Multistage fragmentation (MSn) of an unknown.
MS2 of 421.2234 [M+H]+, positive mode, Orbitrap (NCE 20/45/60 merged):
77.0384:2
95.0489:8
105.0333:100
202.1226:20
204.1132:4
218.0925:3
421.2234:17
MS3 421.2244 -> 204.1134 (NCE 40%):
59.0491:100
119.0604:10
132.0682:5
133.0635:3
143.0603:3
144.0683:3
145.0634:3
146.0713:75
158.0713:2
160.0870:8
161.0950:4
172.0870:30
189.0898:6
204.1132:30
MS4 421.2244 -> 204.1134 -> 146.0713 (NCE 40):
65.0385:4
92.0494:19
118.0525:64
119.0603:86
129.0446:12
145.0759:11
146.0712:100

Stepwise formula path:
C24H29N4O3+ -(C13H15NO2)-> C11H14N3O+ -(C3H6O)-> C8H8N3+
Question: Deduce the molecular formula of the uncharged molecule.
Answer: C24H28N4O3
Question: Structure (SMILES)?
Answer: COCCn1c(NC(=O)C2(C)CCCN(C(=O)c3ccccc3)C2)nc2ccccc21
